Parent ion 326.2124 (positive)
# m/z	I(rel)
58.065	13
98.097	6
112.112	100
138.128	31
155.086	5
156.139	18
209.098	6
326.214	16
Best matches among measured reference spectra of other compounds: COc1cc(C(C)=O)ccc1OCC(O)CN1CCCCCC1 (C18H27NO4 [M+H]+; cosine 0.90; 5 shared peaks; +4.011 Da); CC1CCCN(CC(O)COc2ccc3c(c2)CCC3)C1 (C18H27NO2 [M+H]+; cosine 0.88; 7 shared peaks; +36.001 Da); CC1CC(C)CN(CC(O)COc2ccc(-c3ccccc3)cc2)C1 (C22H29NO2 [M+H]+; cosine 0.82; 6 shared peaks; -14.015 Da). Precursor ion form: [M+H]+. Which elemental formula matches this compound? C21H27NO2. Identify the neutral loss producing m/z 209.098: C6H15NO. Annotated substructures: alcohol, tertiary amine, benzene ring. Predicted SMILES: OC(COc1ccccc1-c1ccccc1)CN1CCCCCC1. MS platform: Orbitrap ID-X. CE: NCE 45.
